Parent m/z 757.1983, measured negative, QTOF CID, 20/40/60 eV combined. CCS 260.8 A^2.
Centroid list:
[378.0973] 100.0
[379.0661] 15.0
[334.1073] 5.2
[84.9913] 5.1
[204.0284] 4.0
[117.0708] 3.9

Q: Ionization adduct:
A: [2M-H]-
Q: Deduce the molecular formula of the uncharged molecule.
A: C19H16F3NO4
Q: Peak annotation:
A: 117.0708 C9H9-, 84.9913 CF3O-
Q: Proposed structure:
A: O=C(O)C1CN(C(=O)c2ccccc2OC(F)(F)F)CC1c1ccccc1
